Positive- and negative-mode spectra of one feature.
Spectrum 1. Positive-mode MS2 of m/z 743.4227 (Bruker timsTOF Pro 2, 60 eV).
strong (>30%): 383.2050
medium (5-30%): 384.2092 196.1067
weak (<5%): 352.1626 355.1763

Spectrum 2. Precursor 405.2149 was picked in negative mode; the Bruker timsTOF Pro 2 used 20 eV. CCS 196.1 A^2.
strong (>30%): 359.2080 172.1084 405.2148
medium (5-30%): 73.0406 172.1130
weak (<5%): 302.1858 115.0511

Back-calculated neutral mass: 360.2167 from 743.4227 as [2M+Na]+; 360.2167 from 405.2149 as [M+HCOO]-.
Formula: C19H28N4O3
Fragments: from the [2M+Na]+ precursor, 383.2050 C19H28N4NaO3+, 352.1626 C18H23N3NaO3+, 196.1067 C7H15N3NaO2+
Smiles: c1ccccc1C1(CNC(=O)N2CCOC(CNC(=O)NC)C2)CCC1
